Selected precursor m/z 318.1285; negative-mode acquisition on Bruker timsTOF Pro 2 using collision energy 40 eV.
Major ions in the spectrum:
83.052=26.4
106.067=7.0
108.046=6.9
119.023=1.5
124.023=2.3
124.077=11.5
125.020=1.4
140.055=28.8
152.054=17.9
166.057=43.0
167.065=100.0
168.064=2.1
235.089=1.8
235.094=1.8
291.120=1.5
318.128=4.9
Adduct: [M-H]-
Precursor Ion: C16H20N3O2S-
Fragments: 167.065 C8H11N2S-, 166.057 C8H10N2S-, 140.055 C7H10NS-
Formula: C16H21N3O2S
Rdbe: 8
Groups: amide; thiazole
Smiles: Cc1noc(C)c1CCC(=O)Nc1nc2c(s1)CC(C)CC2
